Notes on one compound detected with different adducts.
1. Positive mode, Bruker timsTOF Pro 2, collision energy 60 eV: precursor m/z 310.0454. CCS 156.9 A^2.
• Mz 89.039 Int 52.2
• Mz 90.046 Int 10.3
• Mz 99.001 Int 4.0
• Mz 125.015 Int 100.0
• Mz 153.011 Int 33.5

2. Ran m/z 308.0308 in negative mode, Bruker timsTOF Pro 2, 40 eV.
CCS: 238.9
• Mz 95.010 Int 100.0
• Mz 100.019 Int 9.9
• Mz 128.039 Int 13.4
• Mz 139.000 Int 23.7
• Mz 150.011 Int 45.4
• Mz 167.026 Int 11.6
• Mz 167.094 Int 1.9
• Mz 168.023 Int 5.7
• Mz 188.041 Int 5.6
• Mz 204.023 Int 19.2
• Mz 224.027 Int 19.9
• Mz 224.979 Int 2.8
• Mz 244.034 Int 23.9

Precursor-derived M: 309.0381 from 310.0454 as [M+H]+; 309.0381 from 308.0308 as [M-H]-.
Top-ranked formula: C12H11ClF3NO3. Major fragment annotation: from the [M+H]+ precursor, 153.011 C8H6ClO+; 125.015 C7H6Cl+. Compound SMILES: c1(C(=O)NC(CC(=O)O)C(F)(F)F)cccc(C)c1Cl. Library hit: 3-[(2-chloro-3-methylphenyl)formamido]-4,4,4-trifluorobutanoic acid.
